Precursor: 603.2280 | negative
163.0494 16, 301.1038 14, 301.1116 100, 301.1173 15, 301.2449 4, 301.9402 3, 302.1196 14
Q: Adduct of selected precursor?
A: [2M-H]-
Q: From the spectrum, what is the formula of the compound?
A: C15H15FN4O2
Q: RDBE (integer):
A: 10
Q: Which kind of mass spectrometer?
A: Bruker timsTOF Pro 2
Q: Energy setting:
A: 40 eV
Q: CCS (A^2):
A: 247.2
